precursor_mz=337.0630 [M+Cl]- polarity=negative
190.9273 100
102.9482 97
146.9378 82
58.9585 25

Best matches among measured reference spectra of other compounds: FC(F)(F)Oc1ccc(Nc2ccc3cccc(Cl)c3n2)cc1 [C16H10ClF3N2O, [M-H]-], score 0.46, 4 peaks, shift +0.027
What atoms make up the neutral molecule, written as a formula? C15H15ClN4O
Elemental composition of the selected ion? C15H15Cl2N4O-
Instrument: Orbitrap ID-X
CE: merged NCE 15/20/60
